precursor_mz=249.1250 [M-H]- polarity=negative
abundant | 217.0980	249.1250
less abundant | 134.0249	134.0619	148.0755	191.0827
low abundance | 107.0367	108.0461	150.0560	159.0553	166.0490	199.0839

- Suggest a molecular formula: C13H18N2O3
- What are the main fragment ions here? 217.0980 C12H13N2O2-; 191.0827 C10H11N2O2-; 150.0560 C8H8NO2-; 134.0249 C7H4NO2-
- Neutral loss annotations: CH4O (methanol) to 217.0980
- Rings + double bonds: 6
- Resolved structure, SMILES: C(COC)N(C(=O)c1ccc(C)[nH]c1=O)C1CC1
- MS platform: Bruker timsTOF Pro 2
- Energy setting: 20 eV
- Collision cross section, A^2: 158.2
